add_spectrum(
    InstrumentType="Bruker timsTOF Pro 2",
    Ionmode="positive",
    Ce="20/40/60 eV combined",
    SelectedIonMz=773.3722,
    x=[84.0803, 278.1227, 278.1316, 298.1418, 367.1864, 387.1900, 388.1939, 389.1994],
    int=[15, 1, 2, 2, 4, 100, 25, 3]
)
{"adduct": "[2M+H]+", "formula": "C19H25F3N2O3", "fragments": "84.0803 C5H10N+", "diagnostic_ions": "84.0803 = tetrahydropyridinium (piperidine type)", "groups": "carboxylic acid; amide; tertiary amine; benzene ring; piperidine; trifluoromethyl", "name": "2-[methyl(1-{3-[2-(trifluoromethyl)phenyl]butanoyl}piperidin-4-yl)amino]acetic acid", "smiles": "CC(CC(=O)N1CCC(N(C)CC(=O)O)CC1)c1ccccc1C(F)(F)F"}
